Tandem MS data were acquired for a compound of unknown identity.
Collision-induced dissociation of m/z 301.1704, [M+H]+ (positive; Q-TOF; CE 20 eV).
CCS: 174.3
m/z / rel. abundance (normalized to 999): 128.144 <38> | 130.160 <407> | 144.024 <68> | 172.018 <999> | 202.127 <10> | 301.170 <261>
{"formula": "C13H24N4O2S", "smiles": "CC(C)CN(CC(C)C)C(=O)CSc1n[nH]c(=O)n1C"}
